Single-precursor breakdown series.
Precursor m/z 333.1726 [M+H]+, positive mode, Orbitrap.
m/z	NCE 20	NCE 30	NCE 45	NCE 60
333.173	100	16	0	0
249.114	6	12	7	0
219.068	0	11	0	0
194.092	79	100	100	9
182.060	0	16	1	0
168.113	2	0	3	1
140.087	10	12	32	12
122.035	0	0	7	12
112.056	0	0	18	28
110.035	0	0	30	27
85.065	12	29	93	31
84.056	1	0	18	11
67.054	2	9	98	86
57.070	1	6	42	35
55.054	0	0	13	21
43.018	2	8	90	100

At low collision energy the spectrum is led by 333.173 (C17H22FN4O2+); at high energy, 43.018 (C2H3O+) takes over.
fragments	249.114 C12H14FN4O+, 219.068 C10H8FN4O+, 194.092 C9H12N3O2+, 140.087 C8H11FN+, 122.035 C5H4N3O+, 112.056 C6H7FN+, 110.035 C4H4N3O+, 85.065 C5H9O+
formula	C17H21FN4O2
smiles	CCc1ccc(NC(=O)Nc2cnn(CC3CCCO3)c2)cc1F
